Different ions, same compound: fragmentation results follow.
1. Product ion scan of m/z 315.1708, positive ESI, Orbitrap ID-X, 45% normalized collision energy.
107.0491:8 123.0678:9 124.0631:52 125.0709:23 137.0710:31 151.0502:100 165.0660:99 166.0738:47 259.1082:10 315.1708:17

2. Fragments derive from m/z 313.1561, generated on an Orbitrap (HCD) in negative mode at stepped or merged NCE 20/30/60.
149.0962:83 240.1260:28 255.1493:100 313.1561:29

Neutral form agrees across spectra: 314.1635 from 315.1708 as [M+H]+, 314.1634 from 313.1561 as [M-H]-.
1. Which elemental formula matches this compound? C18H22N2O3
2. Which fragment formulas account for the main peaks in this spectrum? from the [M+H]+ precursor, 166.0738 C8H10N2O2+; 165.0660 C8H9N2O2+; 151.0502 C7H7N2O2+; 137.0710 C7H9N2O+; 124.0631 C6H8N2O+
3. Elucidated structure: COc1ccc(NC(=O)COc2ccc(C(C)(C)C)cc2)cn1
4. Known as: 2-(4-tert-butylphenoxy)-N-(6-methoxypyridin-3-yl)acetamide
